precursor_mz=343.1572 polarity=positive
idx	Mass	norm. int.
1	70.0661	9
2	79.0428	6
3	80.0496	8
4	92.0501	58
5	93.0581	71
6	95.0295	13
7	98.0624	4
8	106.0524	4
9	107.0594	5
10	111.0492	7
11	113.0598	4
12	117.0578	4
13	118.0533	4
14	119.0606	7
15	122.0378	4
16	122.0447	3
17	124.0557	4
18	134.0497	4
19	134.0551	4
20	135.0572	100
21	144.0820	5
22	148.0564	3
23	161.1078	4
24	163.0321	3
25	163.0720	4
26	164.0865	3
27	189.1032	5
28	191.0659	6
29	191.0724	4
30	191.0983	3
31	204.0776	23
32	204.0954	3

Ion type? [M+H]+. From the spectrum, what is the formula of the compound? C18H19FN4O2. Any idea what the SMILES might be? O=C(NCc1ccncc1)NC1CCCN(c2cccc(F)c2)C1=O. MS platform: Bruker timsTOF Pro 2. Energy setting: 60 eV. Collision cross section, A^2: 171.6.
